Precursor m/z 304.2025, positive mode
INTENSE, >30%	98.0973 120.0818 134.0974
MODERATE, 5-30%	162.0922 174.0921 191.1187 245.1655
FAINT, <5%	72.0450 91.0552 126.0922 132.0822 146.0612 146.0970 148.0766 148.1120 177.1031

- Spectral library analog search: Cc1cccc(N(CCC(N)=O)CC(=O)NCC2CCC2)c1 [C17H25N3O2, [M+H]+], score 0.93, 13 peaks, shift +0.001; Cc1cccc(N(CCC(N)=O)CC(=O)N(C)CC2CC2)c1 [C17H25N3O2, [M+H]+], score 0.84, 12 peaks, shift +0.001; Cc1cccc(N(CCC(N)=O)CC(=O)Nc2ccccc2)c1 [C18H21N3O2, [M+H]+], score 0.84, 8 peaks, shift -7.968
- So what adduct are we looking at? [M+H]+
- Give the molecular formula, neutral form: C17H25N3O2
- Any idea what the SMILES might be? Cc1cccc(N(CCC(N)=O)CC(=O)NC2CCCC2)c1
- Instrument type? Bruker timsTOF Pro 2
- Which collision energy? 40 eV
- CCS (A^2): 178.8
